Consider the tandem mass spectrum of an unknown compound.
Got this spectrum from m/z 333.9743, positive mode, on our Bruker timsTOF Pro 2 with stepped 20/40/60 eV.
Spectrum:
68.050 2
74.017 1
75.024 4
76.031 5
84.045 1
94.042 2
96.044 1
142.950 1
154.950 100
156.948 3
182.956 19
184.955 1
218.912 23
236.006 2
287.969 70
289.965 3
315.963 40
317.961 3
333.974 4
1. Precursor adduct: [M+H]+
2. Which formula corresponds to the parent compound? C11H12BrNO4S
3. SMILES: N1(S(=O)(=O)c2ccccc2Br)CCC(C(=O)O)C1
